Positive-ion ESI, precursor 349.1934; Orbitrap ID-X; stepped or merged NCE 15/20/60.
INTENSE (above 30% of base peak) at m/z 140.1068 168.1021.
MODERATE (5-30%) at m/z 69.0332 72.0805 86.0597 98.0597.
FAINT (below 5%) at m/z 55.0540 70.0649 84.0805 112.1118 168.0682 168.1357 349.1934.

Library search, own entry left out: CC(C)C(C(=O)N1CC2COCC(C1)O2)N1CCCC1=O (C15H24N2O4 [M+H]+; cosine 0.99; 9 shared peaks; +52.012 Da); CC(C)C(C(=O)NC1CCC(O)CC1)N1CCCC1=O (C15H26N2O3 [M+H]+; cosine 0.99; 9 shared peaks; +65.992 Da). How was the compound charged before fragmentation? [M+H]+. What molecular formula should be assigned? C19H25FN2O3. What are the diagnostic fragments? 72.0805 = valine immonium. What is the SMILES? CC(C)C(C(=O)N1CCOC(c2cccc(F)c2)C1)N1CCCC1=O.
